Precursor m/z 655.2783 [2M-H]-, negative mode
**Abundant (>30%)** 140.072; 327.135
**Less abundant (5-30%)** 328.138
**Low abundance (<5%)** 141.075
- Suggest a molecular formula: C18H20N2O4
- Which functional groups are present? carboxylic acid; amide; lactam; benzene ring; pyrrolidine
- Putative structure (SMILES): O=C(O)C1CC2CCC1N2C(=O)CN1C(=O)CCc2ccccc21
- Name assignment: 7-[2-(2-oxo-1,2,3,4-tetrahydroquinolin-1-yl)acetyl]-7-azabicyclo[2.2.1]heptane-2-carboxylic acid
- Instrument: Bruker timsTOF Pro 2
- Energy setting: 20/40/60 eV combined
- Collision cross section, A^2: 242.1
